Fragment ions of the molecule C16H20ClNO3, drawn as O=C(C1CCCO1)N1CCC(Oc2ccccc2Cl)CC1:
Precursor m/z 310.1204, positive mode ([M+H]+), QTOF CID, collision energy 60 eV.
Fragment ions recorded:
145.0652, Intensität 19
141.0102, Intensität 15
132.0567, Intensität 8
131.0499, Intensität 12
113.0165, Intensität 14
112.0768, Intensität 11
111.0001, Intensität 23
110.0965, Intensität 9
110.0606, Intensität 6
103.0549, Intensität 9
99.0008, Intensität 9
96.0807, Intensität 8
84.0817, Intensität 90
77.0397, Intensität 13
75.0242, Intensität 9
71.0502, Intensität 100
Collision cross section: 170.2
